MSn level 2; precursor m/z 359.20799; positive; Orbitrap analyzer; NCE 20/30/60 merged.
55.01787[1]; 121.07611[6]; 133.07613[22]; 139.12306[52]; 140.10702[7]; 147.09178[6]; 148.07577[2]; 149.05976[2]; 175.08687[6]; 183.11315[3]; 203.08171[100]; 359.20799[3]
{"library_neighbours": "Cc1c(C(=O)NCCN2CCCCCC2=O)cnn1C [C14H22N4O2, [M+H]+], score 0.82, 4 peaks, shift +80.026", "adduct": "[M+H]+", "candidate_formulas": "C19H26N4O3 (+0.6 ppm), C15H31FO8 (+1.2 ppm), C11H30N6O5S (+2.4 ppm), C17H31N2O4P (-4.0 ppm); 24 CHNOPSFCl formulas within 5 ppm", "formula": "C19H26N4O3", "fragments": "203.08171 C11H11N2O2+, 139.12306 C8H15N2+, 133.07613 C8H9N2+", "smiles": "CC(CNC(=O)c1ccc2c(c1)NC(=O)CCN2C)N1CCCCC1=O", "name": "1-methyl-4-oxo-N-[2-(2-oxopiperidin-1-yl)propyl]-2,3,4,5-tetrahydro-1H-1,5-benzodiazepine-7-carboxamide"}
